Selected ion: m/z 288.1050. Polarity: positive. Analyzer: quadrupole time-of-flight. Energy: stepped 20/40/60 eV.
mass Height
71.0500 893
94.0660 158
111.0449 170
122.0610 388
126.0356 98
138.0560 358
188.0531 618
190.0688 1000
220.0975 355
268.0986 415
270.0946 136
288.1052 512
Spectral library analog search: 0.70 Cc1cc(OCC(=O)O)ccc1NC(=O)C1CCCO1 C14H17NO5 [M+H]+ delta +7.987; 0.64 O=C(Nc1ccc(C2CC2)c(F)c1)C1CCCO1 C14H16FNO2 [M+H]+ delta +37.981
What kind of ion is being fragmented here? [M+H]+
Formula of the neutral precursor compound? C13H15F2NO4
Fragment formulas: 270.0946 C13H14F2NO3+; 268.0986 C13H15FNO4+; 190.0688 C8H10F2NO2+; 188.0531 C8H8F2NO2+; 71.0500 C4H7O+
Parent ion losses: H2O (water) to 270.0946, FH (hydrogen fluoride) to 268.0986
Compound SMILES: COc1ccc(NC(=O)C2CCCO2)cc1OC(F)F
What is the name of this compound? N-[3-(difluoromethoxy)-4-methoxyphenyl]oxolane-2-carboxamide
